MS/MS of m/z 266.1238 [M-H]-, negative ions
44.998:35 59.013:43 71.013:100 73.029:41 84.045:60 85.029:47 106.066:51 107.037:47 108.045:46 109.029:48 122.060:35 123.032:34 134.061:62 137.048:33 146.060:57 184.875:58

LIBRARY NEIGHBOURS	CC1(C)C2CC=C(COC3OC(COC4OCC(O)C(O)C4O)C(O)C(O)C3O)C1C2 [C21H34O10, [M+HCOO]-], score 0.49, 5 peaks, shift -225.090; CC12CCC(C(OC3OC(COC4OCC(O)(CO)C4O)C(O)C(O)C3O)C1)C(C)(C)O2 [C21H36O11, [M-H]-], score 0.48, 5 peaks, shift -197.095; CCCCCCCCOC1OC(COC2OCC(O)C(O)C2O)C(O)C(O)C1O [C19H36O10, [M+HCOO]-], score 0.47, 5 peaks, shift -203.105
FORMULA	C10H21NO7
FRAGMENTS	109.029 C6H5O2-, 108.045 C6H6NO-, 107.037 C6H5NO-, 85.029 C4H5O2-, 84.045 C4H6NO-, 73.029 C3H5O2-, 71.013 C3H3O2-, 59.013 C2H3O2-
CLASS	Alcohols and polyols
GROUPS	alcohol, secondary amine
SMILES	OCC(CO)NC1CC(O)(CO)C(O)C(O)C1O
NAME	voglibose
INSTRUMENT	Orbitrap ID-X
COLLISION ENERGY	NCE 60
